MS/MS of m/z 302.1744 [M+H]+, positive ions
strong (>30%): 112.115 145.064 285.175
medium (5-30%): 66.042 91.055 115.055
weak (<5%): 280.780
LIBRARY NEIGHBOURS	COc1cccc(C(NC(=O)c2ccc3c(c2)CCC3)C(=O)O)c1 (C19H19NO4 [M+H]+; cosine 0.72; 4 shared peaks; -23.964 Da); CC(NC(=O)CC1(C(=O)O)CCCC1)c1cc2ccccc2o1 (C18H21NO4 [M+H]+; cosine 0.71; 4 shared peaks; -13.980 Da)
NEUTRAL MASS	301.1678
FORMULA	C18H23NO3
SMILES	CC(C(=O)N(CC(C)(C)O)C1CC1)c1cc2ccccc2o1
INSTRUMENT	Bruker timsTOF Pro 2
COLLISION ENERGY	20/40/60 eV combined
CCS	253.1
